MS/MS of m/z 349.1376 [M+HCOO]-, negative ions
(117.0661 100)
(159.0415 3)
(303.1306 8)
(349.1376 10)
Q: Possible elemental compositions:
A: C14H19F3N2O2 (-1.5 ppm), C15H23F2O2P (-3.2 ppm), C11H20N4O6 (+3.7 ppm), C7H19F3N8S (-3.8 ppm); 29 CHNOPSFCl formulas within 10 ppm
Q: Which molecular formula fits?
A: C14H19F3N2O2
Q: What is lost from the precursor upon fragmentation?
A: CH2O2 (formic acid from the adduct) to 303.1306
Q: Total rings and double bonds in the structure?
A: 5
Q: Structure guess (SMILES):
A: N(C(=O)NC(C)Cc1ccccc1C(F)(F)F)C(C)CO
Q: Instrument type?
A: Bruker timsTOF Pro 2
Q: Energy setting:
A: stepped 20/40/60 eV
Q: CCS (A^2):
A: 173.1
